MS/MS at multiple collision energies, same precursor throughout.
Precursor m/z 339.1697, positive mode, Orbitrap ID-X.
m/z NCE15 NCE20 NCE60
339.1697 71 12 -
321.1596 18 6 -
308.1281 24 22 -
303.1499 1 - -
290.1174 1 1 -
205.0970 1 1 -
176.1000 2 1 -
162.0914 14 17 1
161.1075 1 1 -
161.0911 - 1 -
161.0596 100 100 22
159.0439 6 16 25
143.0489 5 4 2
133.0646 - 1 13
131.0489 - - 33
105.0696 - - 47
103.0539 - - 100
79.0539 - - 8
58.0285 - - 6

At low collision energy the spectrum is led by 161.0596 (C10H9O2+); at high energy, 103.0539 (C8H7+) takes over.
Adduct: [M+H]+
Fragments: 321.1596 C20H21N2O2+, 308.1281 C19H18NO3+, 162.0914 C10H12NO+, 161.0596 C10H9O2+, 159.0439 C10H7O2+, 133.0646 C9H9O+, 131.0489 C9H7O+, 105.0696 C8H9+
Formula: C20H22N2O3
Smiles: CNC(=O)c1cccc(CCNC(=O)c2cccc3c2CCOC3)c1
